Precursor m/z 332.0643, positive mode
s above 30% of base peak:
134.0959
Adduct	[M+H]+
Formula	C17H18BrNO
Fragments	134.0959 C9H12N+
Smiles	c1cc(NCCC(=O)c2ccc(Br)cc2)ccc1CC
Instrument	Orbitrap ID-X
Collision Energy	NCE 20
